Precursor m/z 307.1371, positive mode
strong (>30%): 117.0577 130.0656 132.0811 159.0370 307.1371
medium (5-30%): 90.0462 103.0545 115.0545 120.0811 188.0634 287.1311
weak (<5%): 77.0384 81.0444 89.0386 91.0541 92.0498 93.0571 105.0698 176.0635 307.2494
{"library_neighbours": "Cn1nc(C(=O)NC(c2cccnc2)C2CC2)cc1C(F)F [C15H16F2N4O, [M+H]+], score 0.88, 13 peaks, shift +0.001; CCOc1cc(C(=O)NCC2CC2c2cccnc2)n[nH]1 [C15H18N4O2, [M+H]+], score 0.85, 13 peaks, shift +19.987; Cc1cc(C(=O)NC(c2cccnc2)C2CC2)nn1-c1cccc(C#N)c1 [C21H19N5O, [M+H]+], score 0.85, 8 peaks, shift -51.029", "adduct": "[M+H]+", "formula": "C15H16F2N4O", "fragments": "159.0370 C6H5F2N2O+, 132.0811 C9H10N+, 130.0656 C9H8N+, 120.0811 C8H10N+, 115.0545 C9H7+", "smiles": "Cn1nc(C(=O)NCC2CC2c2cccnc2)cc1C(F)F", "instrument": "Bruker timsTOF Pro 2", "collision_energy": "20/40/60 eV combined", "ccs": "175.7"}
